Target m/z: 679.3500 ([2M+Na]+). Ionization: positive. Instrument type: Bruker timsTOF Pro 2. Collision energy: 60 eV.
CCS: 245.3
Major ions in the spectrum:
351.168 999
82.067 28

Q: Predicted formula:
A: C19H24N2O3
Q: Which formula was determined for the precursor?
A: C38H48N4NaO6+
Q: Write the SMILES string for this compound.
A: CC(=O)N(C)C1CCN(C(=O)CCc2cc3ccccc3o2)CC1
